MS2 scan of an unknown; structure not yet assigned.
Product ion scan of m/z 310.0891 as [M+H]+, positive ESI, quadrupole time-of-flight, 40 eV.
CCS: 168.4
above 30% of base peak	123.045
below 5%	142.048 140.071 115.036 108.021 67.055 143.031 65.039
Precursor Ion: C15H14F2NO4+
Formula: C15H13F2NO4
Rdbe: 9
Groups: carboxylic acid; amide; benzene ring; furan; aryl fluoride
Smiles: CCc1ccc(C(=O)NC(C(=O)O)c2ccc(F)c(F)c2)o1
